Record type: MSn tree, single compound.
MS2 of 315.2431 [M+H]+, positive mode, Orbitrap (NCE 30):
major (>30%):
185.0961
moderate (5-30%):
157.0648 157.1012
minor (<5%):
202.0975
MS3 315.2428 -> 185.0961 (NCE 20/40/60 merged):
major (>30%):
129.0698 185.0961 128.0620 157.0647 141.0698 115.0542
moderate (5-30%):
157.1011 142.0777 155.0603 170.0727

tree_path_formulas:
C20H31N2O+ -(C7H18N2)-> C13H13O+
1. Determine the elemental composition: C20H30N2O
2. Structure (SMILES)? CCOc1ccc2ccccc2c1CNCCCN(CC)CC
